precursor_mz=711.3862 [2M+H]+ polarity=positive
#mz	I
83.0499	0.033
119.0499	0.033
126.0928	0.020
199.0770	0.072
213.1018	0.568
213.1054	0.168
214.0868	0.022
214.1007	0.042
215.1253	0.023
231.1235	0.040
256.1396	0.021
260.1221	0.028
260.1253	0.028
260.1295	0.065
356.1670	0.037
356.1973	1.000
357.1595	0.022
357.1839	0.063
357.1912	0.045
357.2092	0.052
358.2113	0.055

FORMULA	C20H25N3O3
FRAGMENTS	356.1973 C20H26N3O3+; 260.1295 C15H18NO3+; 213.1018 C13H13N2O+
SMILES	Cc1cc(C)n(Cc2cccc(C(=O)N3CCOCC34CCOC4)c2)n1
INSTRUMENT	Bruker timsTOF Pro 2
COLLISION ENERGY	60 eV
CCS	255.6
